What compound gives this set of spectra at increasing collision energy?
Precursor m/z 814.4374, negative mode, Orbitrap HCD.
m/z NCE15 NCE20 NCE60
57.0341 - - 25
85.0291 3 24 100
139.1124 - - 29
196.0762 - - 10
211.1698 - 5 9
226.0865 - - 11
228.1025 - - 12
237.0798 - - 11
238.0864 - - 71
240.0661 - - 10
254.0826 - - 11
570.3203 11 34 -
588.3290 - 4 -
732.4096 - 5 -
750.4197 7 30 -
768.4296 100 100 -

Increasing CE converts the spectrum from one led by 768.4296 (C43H62NO11-) to one led by 85.0291 (C4H5O2-).
Precursor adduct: [M+HCOO]-. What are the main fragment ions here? 768.4296 C43H62NO11-; 750.4197 C43H60NO10-; 570.3203 C36H44NO5-; 139.1124 C9H15O-; 85.0291 C4H5O2-; 57.0341 C3H5O-. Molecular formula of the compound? C43H63NO11. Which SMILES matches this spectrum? COC1CC(OC2C(C)=CCC3CC(CC4(CCC(C)C(C5CCCCC5)O4)O3)OC(=O)C3C=C(C)C(=NO)C4OCC(=CC=CC2C)C34O)OC(C)C1O. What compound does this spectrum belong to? selamectin.
